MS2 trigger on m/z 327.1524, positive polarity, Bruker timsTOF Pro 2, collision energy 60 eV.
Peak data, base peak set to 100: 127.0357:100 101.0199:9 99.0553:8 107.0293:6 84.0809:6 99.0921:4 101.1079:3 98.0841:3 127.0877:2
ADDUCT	[M+H]+
FORMULA	C16H20F2N2O3
GROUPS	amide, carbamate, benzene ring, aryl fluoride
SMILES	CCOC(=O)N1CCCN(C(=O)Cc2cccc(F)c2F)CC1
NAME	ethyl 4-[2-(2,3-difluorophenyl)acetyl]-1,4-diazepane-1-carboxylate
